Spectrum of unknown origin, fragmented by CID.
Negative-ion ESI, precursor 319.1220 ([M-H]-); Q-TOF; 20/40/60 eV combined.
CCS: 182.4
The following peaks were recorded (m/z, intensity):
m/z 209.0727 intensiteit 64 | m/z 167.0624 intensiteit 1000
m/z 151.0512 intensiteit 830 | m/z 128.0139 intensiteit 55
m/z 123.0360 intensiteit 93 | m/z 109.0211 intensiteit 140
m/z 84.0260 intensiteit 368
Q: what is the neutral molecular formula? C15H17FN4O3. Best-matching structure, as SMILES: CC1CN(C(=O)c2cc(F)c[nH]2)CC(c2nc(C3CC3)no2)O1.
